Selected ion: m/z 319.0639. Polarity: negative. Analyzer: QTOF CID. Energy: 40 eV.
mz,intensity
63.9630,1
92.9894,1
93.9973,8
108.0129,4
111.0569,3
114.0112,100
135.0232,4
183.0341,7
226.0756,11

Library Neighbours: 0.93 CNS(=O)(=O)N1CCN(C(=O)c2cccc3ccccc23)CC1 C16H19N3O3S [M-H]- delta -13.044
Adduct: [M-H]-
Formula: C11H17ClN4O3S
Fragments: 226.0756 C10H13ClN3O-; 114.0112 C5H5ClN-; 93.9973 CH4NO2S-
Name: 4-(4-chloro-1-methyl-1H-pyrrole-2-carbonyl)-N-methylpiperazine-1-sulfonamide
Smiles: CNS(=O)(=O)N1CCN(C(=O)c2cc(Cl)cn2C)CC1
